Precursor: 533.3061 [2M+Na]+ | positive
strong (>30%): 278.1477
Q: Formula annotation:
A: C12H21N3O3
Q: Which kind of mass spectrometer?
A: Bruker timsTOF Pro 2
Q: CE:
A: stepped 20/40/60 eV
Q: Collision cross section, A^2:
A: 226.8
